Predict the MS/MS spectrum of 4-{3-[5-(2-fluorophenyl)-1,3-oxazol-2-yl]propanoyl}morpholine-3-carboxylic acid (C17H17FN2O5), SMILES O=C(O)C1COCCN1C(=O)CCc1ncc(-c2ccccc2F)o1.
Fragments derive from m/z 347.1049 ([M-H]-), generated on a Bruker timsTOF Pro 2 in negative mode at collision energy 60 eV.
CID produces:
# DOMINANT
65.9983 [C3NO-], 95.0302 [C6H4F-], 131.0371, 142.0293 [C9H4NO-], 170.0610 [C11H8NO-]
# INTERMEDIATE
75.0238 [C6H3-], 100.0185, 120.0250, 130.0505 [C5H8NO3-], 144.0457 [C9H6NO-], 162.0360 [C9H5FNO-], 168.0447 [C11H6NO-]
# MINOR
115.0554, 116.0518, 133.0394 [C7H5N2O-], 162.0427, 195.0557 [C12H7N2O-]
